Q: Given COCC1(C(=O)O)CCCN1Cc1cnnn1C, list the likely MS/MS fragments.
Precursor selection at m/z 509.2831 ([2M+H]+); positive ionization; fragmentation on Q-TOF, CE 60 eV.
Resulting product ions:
# ABUNDANT [30-100%]
114.092 [C6H12NO+], 172.097
# LESS ABUNDANT [5-30%]
82.066 [C5H8N+], 96.083 [C6H10N+], 110.062 [C6H8NO+], 140.073 [C7H10NO2+], 144.104 [C7H14NO2+]
# LOW ABUNDANCE [0-5%]
255.146
